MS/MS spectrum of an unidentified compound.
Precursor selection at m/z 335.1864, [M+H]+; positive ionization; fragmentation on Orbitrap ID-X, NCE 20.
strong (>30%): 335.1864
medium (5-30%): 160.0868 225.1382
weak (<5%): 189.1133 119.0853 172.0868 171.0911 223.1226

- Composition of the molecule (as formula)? C20H22N4O
- Elucidated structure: c1(C(CC)C(=O)N2CCc3c(cnc4cc(C)nn34)C2)ccccc1
